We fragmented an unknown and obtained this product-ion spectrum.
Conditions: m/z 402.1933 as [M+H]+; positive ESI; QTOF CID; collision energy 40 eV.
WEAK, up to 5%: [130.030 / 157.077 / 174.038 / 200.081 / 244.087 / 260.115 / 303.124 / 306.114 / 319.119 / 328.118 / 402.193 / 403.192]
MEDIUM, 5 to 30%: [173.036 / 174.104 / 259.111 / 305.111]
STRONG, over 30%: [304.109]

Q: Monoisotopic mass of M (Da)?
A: 401.1852
Q: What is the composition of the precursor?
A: C23H24N5O2+
Q: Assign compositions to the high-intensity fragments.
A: 304.109 C18H14N3O2+; 174.104 C10H12N3+; 173.036 C9H5N2O2+
Q: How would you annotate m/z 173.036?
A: C9H5N2O2+
Q: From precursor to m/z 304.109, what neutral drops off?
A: C5H10N2
Q: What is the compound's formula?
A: C23H23N5O2
Q: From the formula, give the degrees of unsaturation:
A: 15
Q: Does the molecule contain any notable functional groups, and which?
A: amide; benzene ring; imidazole
Q: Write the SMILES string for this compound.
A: Cn1ccnc1-c1cccc(NC(=O)c2ccccc2-c2nc(C(C)(C)C)no2)c1
